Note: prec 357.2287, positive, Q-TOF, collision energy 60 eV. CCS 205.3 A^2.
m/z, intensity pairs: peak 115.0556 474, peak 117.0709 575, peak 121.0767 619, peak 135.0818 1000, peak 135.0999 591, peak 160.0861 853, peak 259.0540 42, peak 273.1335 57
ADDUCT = [M+H]+
FRAGMENTS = 135.0818 C9H11O+, 121.0767 C7H9N2+, 117.0709 C9H9+, 115.0556 C9H7+
FORMULA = C20H28N4O2
SMILES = CC(NCC1CCC(=O)N(C)C1c1cnn(C)c1)c1cccc(CO)c1
